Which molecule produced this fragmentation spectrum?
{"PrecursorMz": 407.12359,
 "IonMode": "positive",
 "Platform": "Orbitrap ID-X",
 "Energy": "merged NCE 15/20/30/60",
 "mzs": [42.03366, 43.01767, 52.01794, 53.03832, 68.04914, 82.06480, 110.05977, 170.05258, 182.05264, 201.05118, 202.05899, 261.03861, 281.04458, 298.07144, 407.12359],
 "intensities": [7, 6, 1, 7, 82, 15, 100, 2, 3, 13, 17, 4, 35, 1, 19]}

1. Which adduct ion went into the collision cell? [M+H]+
2. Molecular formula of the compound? C20H20F2N2O3S
3. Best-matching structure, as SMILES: Cc1noc(C)c1CNC(c1cccc(S(C)(=O)=O)c1)c1cc(F)ccc1F
